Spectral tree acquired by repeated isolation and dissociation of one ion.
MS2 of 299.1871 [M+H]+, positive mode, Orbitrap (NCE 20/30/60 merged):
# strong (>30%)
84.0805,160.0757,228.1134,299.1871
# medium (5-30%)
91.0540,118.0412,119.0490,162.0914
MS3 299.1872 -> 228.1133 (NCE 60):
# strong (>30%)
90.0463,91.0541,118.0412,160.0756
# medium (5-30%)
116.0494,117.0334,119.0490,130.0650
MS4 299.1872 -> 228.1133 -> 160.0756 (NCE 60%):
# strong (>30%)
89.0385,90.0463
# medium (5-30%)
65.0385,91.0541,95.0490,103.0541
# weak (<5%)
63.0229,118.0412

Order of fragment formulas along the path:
C17H23N4O+ -(C4H9N)-> C13H14N3O+ -(C3H4N2)-> C10H10NO+
Question: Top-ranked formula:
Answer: C17H22N4O
Question: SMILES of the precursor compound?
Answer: O=C(NCCN1CCCC1)c1cccc(Cn2ccnc2)c1
